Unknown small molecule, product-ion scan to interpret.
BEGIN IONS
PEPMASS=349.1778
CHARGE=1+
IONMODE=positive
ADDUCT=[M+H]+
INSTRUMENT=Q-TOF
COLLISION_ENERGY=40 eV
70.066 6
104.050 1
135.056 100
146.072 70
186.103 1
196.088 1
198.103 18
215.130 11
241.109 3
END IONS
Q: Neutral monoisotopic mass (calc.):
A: 348.1699
Q: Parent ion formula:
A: C19H21N6O+
Q: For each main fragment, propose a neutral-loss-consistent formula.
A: 215.130 C12H15N4+; 198.103 C12H12N3+; 146.072 C8H8N3+; 135.056 C7H7N2O+; 70.066 C4H8N+
Q: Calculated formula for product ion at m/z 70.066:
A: C4H8N+
Q: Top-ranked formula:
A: C19H20N6O
Q: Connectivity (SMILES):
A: Cc1cc(NC(=O)N2CCCC2c2nc(-c3ccccc3)n[nH]2)ccn1
